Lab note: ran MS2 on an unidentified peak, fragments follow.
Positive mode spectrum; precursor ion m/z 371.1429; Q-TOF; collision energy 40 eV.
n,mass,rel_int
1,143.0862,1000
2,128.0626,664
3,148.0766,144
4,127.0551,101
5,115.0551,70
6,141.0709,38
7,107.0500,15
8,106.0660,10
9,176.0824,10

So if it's [M+H]+, the molecule itself is 371.1429 - 1.0073 = 370.1356 Da.
Note: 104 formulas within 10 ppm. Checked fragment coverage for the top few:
C13H22N8OS2 -0.5 ppm, 100%
C18H16F2N6O +0.7 ppm, 100%
C20H22N2O3S +1.4 ppm, 100%
C12H18N8O6 +1.9 ppm, 100%
Both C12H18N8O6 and C20H22N2O3S rationalize the MS/MS pattern to the same extent, and the correct formula is C20H22N2O3S (+1.4 ppm, RDBE 11).
Which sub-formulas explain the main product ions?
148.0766 C9H10NO+, loss of C11H13NO2S
143.0862 C11H11+, loss of C9H12N2O3S
141.0709 C11H9+, loss of C9H14N2O3S
128.0626 C10H8+, loss of C10H15N2O3S
127.0551 C10H7+, loss of C10H16N2O3S
115.0551 C9H7+, loss of C11H16N2O3S
Answer: N-{5-[(1S,8S)-9-azatricyclo[6.2.2.0,2,7]dodeca-2,4,6-triene-9-sulfonyl]-2-methylphenyl}acetamide; C20H22N2O3S; CC(=O)Nc1cc(S(=O)(=O)N2CC3CCC2c2ccccc23)ccc1C
